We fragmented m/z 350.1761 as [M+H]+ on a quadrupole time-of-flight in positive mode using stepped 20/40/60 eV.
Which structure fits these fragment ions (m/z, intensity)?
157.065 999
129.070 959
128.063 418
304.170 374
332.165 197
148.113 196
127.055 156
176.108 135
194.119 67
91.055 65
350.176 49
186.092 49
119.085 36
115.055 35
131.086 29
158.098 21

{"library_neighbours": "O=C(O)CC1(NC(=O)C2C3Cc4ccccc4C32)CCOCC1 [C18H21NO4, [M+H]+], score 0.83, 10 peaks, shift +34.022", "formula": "C22H23NO3", "precursor_ion": "C22H24NO3+", "fragments": "157.065 C11H9O+, 129.070 C10H9+, 128.063 C10H8+", "diagnostic_ions": "91.055 = benzyl/tropylium", "smiles": "C(NC(=O)C1C2Cc3ccccc3C21)C(CC)(C(=O)O)c1ccccc1", "name": "2-[({1H,1aH,6H,6aH-cyclopropa[a]inden-1-yl}formamido)methyl]-2-phenylbutanoic acid"}
